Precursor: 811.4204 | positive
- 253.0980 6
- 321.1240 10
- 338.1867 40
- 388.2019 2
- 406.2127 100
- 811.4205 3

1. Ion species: [2M+H]+
2. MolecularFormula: C24H27N3O3
3. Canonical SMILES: O=C(NCc1cccc(C(=O)N2CCCCC2)c1)c1cccc(NC(=O)C2CC2)c1
4. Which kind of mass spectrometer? Bruker timsTOF Pro 2
5. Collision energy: 20/40/60 eV combined
6. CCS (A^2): 277.3
